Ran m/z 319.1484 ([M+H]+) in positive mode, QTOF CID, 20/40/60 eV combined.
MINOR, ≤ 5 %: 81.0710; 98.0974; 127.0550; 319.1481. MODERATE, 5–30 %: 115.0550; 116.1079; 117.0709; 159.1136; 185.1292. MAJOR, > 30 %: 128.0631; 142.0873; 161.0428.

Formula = C17H22N2O2S
Groups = alcohol; urea; benzene ring; piperidine; thiophene
Smiles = CC(NC(=O)N1CCC(CO)CC1)c1csc2ccccc12
